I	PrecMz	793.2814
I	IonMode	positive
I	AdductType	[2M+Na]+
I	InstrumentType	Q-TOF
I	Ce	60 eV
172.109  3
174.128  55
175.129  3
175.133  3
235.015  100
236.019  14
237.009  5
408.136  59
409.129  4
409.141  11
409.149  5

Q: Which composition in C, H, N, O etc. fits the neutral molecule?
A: C20H23N3O3S
Q: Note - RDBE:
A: 11
Q: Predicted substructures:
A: aniline nitrogen, sulfonamide, benzene ring, pyrrolidine
Q: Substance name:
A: 1-(1,2-benzoxazol-3-yl)-N-{1-[3-(pyrrolidin-1-yl)phenyl]ethyl}methanesulfonamide
Q: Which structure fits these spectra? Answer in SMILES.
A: CC(NS(=O)(=O)Cc1noc2ccccc12)c1cccc(N2CCCC2)c1
